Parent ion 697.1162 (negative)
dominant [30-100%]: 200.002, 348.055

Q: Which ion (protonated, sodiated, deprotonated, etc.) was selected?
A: [2M-H]-
Q: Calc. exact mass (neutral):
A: 349.0620
Q: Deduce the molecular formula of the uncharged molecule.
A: C16H15NO6S
Q: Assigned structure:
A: O=S(=O)(NCC(C(=O)O)c1ccccc1)c1ccc2c(c1)OCO2
Q: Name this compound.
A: 3-(1,3-dioxaindane-5-sulfonamido)-2-phenylpropanoic acid
Q: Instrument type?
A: Bruker timsTOF Pro 2
Q: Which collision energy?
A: 20 eV
Q: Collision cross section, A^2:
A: 237.1
